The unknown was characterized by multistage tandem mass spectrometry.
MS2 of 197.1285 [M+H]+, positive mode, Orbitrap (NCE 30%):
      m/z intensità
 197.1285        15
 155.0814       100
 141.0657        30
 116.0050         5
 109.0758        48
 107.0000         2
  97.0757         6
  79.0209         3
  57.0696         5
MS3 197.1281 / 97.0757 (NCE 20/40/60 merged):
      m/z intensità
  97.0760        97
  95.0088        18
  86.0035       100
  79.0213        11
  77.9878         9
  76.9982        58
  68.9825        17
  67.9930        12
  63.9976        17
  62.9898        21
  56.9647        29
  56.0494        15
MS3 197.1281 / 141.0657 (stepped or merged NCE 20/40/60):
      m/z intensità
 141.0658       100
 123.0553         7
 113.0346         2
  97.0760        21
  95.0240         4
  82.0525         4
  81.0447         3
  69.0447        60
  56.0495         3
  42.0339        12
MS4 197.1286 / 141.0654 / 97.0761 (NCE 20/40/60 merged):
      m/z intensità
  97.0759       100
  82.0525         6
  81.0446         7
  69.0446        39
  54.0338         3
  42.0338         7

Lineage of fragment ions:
C10H17N2O2+, minus C5H8O2 gives C5H9N2+
C10H17N2O2+, minus C4H8 gives C6H9N2O2+, minus CO2 gives C5H9N2+
{"formula": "C10H16N2O2", "smiles": "C(C)(C)(C)n1ncc(C(=O)O)c1CC"}
